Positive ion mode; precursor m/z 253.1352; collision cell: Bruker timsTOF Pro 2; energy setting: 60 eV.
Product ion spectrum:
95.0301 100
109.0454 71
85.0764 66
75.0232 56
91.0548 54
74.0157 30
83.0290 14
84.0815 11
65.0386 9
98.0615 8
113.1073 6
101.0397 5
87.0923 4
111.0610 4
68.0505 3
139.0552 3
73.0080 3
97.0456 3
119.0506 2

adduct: [M+H]+
formula: C13H17FN2O2
smiles: CC(Oc1ccccc1F)C(=O)N1CCNCC1
